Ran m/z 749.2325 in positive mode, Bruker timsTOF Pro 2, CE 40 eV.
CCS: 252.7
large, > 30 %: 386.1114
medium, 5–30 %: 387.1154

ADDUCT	[2M+Na]+
FORMULA	C20H17N3O4
FRAGMENTS	386.1114 C20H17N3NaO4+
